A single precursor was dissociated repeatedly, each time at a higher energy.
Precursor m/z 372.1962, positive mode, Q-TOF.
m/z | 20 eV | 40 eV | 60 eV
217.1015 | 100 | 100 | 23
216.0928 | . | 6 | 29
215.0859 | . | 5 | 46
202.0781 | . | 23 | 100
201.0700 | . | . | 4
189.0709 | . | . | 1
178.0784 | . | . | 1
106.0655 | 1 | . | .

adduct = [M+H]+
fragments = 217.1015 C17H13+, 216.0928 C17H12+, 215.0859 C17H11+
formula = C25H25NO2
smiles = O=C(NC(c1ccccc1)c1cccc2ccccc12)C1CC12CCOCC2
